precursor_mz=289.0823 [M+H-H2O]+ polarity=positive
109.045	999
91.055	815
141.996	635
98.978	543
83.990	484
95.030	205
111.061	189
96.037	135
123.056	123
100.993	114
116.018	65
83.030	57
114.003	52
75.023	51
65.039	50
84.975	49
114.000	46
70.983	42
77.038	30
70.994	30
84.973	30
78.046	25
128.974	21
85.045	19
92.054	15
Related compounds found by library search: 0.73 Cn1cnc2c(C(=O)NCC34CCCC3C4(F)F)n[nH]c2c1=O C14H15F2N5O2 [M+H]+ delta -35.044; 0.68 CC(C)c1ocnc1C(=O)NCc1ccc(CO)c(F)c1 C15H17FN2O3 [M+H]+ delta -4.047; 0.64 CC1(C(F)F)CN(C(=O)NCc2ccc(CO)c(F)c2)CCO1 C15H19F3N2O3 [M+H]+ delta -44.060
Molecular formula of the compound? C12H16F2N2O3S
Which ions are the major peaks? 141.996 C5H4NO2S+, 109.045 C7H6F+, 98.978 C3HNOS+
What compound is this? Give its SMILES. COc1cc(C(=O)NCC2(O)CCC(F)(F)CC2)sn1
Best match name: N-[(4,4-difluoro-1-hydroxycyclohexyl)methyl]-3-methoxy-1,2-thiazole-5-carboxamide
Instrument: Bruker timsTOF Pro 2
Which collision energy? 60 eV
CCS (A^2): 162.7
